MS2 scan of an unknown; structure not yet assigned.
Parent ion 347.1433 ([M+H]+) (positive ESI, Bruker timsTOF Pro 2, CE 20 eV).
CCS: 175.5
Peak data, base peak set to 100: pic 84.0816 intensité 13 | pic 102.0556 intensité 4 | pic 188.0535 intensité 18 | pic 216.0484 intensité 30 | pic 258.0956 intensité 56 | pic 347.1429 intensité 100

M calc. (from [M+H]+): 347.1433 - 1.0073 = 346.1360 Da
Mass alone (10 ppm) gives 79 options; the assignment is C18H22N2O3S, error +2.6 ppm, RDBE 9.
Explained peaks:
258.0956 C15H16NOS+, loss of C3H7NO2
216.0484 C12H10NOS+, loss of C6H13NO2
188.0535 C11H10NS+, loss of C7H13NO3
102.0556 C4H8NO2+, loss of C14H15NOS
84.0816 C5H10N+, loss of C13H13NO3S; tetrahydropyridinium (piperidine type)
These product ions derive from O=C(O)CN(C)C1CCN(C(=O)Cc2csc3ccccc23)CC1, molecular formula C18H22N2O3S.
